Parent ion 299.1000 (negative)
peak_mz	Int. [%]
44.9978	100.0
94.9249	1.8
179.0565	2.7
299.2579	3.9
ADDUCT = [M+HCOO]-
FORMULA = C10H14N4O4
SMILES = C(O)C(O)Cn1cnc2c1c(=O)n(C)c(=O)n2C
NAME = dyphylline
MAIN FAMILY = Rutaceae
INSTRUMENT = Orbitrap ID-X
COLLISION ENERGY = NCE 15/20/60 merged
